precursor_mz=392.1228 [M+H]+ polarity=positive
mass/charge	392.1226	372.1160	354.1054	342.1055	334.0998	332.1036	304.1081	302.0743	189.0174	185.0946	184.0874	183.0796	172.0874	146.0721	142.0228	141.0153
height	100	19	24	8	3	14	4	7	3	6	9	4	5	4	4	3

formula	C19H16F3N3O3
smiles	O=C(Nc1ccc2[nH]c(C3CCCO3)nc2c1)c1cc(O)ccc1C(F)(F)F
instrument	Bruker timsTOF Pro 2
collision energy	stepped 20/40/60 eV
ccs	198.9
